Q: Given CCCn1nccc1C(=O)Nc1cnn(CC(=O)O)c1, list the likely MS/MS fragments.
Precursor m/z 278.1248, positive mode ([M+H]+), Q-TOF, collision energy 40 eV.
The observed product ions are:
m/z;Int. %;ion
95.024;100;C4H3N2O+
96.056;13;C4H6N3+
137.072;26;C7H9N2O+
142.062;14;C5H8N3O2+
162.055;3;
163.063;4;
175.061;5;C8H7N4O+
218.068;4;C9H8N5O2+
